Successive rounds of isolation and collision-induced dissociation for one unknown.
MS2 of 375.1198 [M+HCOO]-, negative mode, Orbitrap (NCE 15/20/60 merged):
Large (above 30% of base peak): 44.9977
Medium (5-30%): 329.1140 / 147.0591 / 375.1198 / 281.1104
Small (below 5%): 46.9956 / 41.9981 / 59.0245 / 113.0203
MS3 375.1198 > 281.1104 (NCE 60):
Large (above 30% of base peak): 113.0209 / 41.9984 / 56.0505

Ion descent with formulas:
C16H21F2N2O4S- -(C2H6O2S)-> C14H15F2N2O2-
FORMULA: C15H20F2N2O2S
SMILES: N(C(=O)NC(C)CSC)C1CCOC1c1ccc(F)c(F)c1
NAME: rac-1-[(2R,3S)-2-(3,4-difluorophenyl)oxolan-3-yl]-3-[1-(methylsulfanyl)propan-2-yl]urea
